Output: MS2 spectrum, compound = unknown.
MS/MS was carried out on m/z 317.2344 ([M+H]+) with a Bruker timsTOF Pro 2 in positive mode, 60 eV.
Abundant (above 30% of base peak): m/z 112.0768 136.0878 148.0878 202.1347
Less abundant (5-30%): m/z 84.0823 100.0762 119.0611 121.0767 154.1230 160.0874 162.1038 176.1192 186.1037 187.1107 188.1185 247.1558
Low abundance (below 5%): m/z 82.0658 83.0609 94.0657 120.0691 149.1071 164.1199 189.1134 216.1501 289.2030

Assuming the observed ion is [M+H]+, M is 317.2344 - 1.0073 = 316.2271 Da.
Within 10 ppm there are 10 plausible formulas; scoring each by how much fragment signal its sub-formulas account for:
C15H29FN4O2 -1.0 ppm, 49%
C18H28N4O +2.6 ppm, 100%
C16H33N2O2P -2.7 ppm, 90%
C17H33ClN2O -3.2 ppm, 88%
Given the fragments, C18H28N4O is the most plausible formula (+2.6 ppm; RDBE 7).
Fragment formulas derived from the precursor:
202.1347 C12H16N3+, loss of C6H13NO
188.1185 C11H14N3+, loss of C7H15NO
186.1037 C11H12N3+, loss of C7H17NO
154.1230 C9H16NO+, loss of C9H13N3
148.0878 C8H10N3+, loss of C10H19NO
136.0878 C7H10N3+, loss of C11H19NO
121.0767 C7H9N2+, loss of C11H20N2O
119.0611 C7H7N2+, loss of C11H22N2O
112.0768 C6H10NO+, loss of C12H19N3
Bond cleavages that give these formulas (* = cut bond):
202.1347 *C(C)CN(*)c1cc(C)nc(C2CCC2)n1
188.1185 *CN(C*)c1cc(C)nc(C2CCC2)n1
186.1037 *CN(C*)c1cc(C)nc(C2CCC2)n1
154.1230 *CC(C)C(C*)N1CCOCC1
Structure: c1c(C)nc(C2CCC2)nc1N1CC(C)C(N2CCOCC2)C1 (C18H28N4O).
